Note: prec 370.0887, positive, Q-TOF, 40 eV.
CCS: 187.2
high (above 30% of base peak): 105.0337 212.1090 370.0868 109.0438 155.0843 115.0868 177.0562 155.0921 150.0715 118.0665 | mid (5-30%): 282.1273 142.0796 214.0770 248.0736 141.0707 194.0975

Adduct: [M+Na]+
Neutral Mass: 347.0991
Precursor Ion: C18H18FNNaO3S+
Formula: C18H18FNO3S
Rdbe: 10
Groups: amide, benzene ring, aryl fluoride
Name: N-(1,1-dioxo-1lambda6-thiolan-3-yl)-N-[(2-fluorophenyl)methyl]benzamide
Smiles: O=C(c1ccccc1)N(Cc1ccccc1F)C1CCS(=O)(=O)C1
